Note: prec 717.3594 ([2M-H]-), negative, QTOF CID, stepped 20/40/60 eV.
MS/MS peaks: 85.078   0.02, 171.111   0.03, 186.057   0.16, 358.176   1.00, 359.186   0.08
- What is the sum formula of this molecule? C19H25N3O4
- Peak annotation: 358.176 C19H24N3O4-; 186.057 C11H8NO2-
- SMILES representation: CC(CC(=O)O)N1CCN(C(=O)CN2C(=O)CCc3ccccc32)CC1
